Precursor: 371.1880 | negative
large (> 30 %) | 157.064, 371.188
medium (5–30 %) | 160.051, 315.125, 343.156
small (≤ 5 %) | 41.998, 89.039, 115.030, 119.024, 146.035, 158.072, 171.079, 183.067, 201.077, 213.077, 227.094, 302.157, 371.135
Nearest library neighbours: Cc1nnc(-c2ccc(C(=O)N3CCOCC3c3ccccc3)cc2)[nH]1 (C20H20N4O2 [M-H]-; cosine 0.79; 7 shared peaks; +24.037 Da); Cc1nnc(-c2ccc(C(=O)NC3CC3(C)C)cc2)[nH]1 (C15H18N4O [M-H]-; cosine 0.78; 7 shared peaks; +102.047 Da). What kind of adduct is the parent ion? [M-H]-. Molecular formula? C23H24N4O. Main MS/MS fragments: 343.156 C21H19N4O-, 315.125 C19H15N4O-, 157.064 C9H7N3-. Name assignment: (1R,3R,5S)-8-[4-(5-methyl-4H-1,2,4-triazol-3-yl)benzoyl]-3-phenyl-8-azabicyclo[3.2.1]octane. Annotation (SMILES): Cc1nc(-c2ccc(C(=O)N3C4CCC3CC(c3ccccc3)C4)cc2)n[nH]1. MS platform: Orbitrap ID-X. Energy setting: stepped or merged NCE 20/60/75.
